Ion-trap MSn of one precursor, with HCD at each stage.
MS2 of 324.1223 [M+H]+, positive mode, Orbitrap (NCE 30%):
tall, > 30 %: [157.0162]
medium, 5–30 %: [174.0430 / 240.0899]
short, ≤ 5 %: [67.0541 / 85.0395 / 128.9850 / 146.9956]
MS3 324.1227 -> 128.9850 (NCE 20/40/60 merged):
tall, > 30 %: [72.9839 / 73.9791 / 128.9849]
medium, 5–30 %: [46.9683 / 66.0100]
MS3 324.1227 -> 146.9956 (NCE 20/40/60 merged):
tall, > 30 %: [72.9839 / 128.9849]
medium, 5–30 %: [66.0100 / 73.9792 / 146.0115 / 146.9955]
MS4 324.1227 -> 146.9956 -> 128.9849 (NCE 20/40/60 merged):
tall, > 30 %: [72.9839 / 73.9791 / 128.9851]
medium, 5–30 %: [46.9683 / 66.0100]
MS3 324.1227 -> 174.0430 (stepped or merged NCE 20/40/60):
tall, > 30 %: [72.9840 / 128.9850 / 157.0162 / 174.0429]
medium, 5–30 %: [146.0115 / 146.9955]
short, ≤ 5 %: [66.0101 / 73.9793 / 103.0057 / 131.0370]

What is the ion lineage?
C14H19ClN5O2+ -(C10H17N3O)-> C4H2ClN2O+
C14H19ClN5O2+ -(C8H10N2O)-> C6H9ClN3O+
Q: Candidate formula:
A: C14H18ClN5O2
Q: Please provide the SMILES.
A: CCn1ncc(Cl)c1C(=O)NC1CCCC1Oc1cn[nH]c1
